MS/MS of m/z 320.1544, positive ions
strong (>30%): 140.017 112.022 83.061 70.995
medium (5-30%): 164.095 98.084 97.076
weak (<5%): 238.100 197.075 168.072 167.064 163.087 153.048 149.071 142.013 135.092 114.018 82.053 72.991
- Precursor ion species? [M+H]+
- Give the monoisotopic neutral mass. 319.1467
- Empirical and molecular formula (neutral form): C15H21N5OS
- Groups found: amide, tertiary amine, piperazine, imidazole, thiazole
- Report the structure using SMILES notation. Cc1nc(C)c(C(=O)N2CCN(C)C(c3nccn3C)C2)s1
- MS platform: Bruker timsTOF Pro 2
- CE: 60 eV
- Collision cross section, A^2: 172.6
